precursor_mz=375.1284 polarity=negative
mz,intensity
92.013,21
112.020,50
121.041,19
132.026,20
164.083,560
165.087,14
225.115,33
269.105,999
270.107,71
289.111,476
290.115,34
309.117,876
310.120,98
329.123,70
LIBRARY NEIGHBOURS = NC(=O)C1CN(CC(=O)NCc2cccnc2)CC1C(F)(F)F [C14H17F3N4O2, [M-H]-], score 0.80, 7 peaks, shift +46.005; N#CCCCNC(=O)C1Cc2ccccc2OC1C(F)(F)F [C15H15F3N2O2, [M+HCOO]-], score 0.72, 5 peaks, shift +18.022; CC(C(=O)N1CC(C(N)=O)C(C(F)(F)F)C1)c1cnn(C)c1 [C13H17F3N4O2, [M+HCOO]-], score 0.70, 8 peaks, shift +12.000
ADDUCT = [M+HCOO]-
NEUTRAL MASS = 330.1304
FORMULA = C14H17F3N4O2
PRECURSOR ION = C15H18F3N4O4-
SMILES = CN(C)c1ccc(C(=O)N2CC(C(N)=O)C(C(F)(F)F)C2)cn1
INSTRUMENT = Bruker timsTOF Pro 2
COLLISION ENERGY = 20 eV
CCS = 182.6
